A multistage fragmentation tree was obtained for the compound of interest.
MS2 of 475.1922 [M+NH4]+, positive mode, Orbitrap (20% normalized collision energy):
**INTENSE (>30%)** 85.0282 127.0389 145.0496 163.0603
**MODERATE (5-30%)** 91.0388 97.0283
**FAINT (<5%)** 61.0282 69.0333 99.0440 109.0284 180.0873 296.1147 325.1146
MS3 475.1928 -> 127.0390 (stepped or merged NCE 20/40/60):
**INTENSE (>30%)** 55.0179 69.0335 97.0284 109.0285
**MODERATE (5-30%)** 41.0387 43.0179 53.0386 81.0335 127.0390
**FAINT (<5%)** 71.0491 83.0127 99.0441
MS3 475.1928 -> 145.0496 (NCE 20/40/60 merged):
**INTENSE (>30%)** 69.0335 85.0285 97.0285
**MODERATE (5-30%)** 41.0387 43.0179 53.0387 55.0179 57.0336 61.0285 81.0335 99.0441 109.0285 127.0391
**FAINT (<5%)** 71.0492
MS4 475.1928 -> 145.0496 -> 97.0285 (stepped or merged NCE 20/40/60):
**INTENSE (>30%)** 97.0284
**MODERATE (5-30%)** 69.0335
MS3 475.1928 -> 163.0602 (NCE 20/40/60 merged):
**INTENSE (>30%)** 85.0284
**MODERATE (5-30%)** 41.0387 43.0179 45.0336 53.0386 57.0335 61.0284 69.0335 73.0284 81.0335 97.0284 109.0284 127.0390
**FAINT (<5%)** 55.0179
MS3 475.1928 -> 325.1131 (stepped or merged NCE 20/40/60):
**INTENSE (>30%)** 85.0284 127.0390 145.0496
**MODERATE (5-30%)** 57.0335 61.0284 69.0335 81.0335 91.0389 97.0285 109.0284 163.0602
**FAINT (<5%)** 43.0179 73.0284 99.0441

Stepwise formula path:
C20H31N2O11+ -(C14H24N2O8)-> C6H7O3+
C20H31N2O11+ -(C14H22N2O7)-> C6H9O4+ -(CH4O2)-> C5H5O2+
C20H31N2O11+ -(C14H20N2O6)-> C6H11O5+
C20H31N2O11+ -(C8H10N2O)-> C12H21O10+
- Molecular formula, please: C20H27NO11
- Which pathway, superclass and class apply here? Amino acids and Peptides / Amino acid glycosides / Cyanogenic glycosides
- Annotated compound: amygdalin
- Best-matching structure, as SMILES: N#CC(OC1OC(COC2OC(CO)C(O)C(O)C2O)C(O)C(O)C1O)c1ccccc1
- Reference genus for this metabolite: Prunus
